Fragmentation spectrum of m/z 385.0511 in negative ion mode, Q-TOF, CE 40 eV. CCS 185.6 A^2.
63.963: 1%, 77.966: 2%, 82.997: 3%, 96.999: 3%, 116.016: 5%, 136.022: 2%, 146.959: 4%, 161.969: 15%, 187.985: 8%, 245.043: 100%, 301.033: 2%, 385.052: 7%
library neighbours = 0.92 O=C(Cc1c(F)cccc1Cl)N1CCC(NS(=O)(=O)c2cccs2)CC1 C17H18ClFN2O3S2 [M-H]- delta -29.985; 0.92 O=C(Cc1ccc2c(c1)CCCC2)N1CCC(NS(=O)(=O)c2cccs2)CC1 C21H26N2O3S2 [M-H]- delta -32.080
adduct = [M-H]-
candidate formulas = C13H17F3N2O4S2 (+0.5 ppm), C17H20FO3PS2 (+2.1 ppm), C15H13ClF2N4O4 (-2.5 ppm); 213 CHNOPSFCl formulas within 10 ppm
formula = C13H17F3N2O4S2
smiles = O=C(COCC(F)(F)F)N1CCC(NS(=O)(=O)c2cccs2)CC1
name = N-{1-[2-(2,2,2-trifluoroethoxy)acetyl]piperidin-4-yl}thiophene-2-sulfonamide
